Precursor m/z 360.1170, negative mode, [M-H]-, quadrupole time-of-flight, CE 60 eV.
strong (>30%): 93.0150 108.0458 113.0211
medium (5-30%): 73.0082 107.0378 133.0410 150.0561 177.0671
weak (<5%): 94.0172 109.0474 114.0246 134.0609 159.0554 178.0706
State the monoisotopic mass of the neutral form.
361.1238
Which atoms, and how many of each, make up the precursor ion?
C18H16F2N3O3-
For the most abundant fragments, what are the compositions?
177.0671 C9H9N2O2-, 150.0561 C8H8NO2-, 133.0410 C7H5N2O-, 113.0211 C6H3F2-, 108.0458 C6H6NO-, 107.0378 C6H5NO-, 93.0150 C6H2F-, 73.0082 C6H-
Which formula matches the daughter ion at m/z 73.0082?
C6H-
The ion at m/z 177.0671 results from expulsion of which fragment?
C9H7F2NO
Empirical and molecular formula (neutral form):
C18H17F2N3O3
RDB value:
11
Present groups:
amide; benzene ring; pyridine; piperazine; aryl fluoride
Any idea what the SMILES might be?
Cc1cc(=O)c(C(=O)N2CCN(C(=O)c3ccc(F)cc3F)CC2)c[nH]1
Name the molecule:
5-[4-(2,4-difluorobenzoyl)piperazine-1-carbonyl]-2-methyl-1,4-dihydropyridin-4-one
